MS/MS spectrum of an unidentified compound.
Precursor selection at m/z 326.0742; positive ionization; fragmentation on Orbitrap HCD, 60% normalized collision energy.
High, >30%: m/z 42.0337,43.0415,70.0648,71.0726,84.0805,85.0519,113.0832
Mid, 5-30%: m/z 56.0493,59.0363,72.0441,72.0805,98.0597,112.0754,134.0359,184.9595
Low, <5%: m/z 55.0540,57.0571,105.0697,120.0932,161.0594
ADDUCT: [M+H]+
NEUTRAL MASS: 325.0677
PRECURSOR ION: C15H21BrNO2+
FRAGMENTS: 113.0832 C6H11NO+, 85.0519 C4H7NO+, 43.0415 C2H5N+
DIAGNOSTIC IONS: 70.0648 = pyrrolinium (proline/pyrrolidine immonium)
FORMULA: C15H20BrNO2
RDBE: 6
GROUPS: amide; benzene ring; pyrrolidine; aryl bromide
SMILES: CC(C)c1ccc(OCC(=O)N2CCCC2)c(Br)c1
